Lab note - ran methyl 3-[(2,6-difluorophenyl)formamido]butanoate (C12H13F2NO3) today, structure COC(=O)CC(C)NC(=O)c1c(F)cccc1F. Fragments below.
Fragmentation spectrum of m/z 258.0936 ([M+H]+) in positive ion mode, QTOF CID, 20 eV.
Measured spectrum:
High (over 30%): [141.0137 158.0417 [C7H6F2NO+] 184.0571 [C9H8F2NO+]]
Mid (5 to 30%): [69.0320 [C4H5O+] 226.0689 [C11H10F2NO2+]]
Low (up to 5%): [101.0597 [C5H9O2+] 101.0627 159.0506]
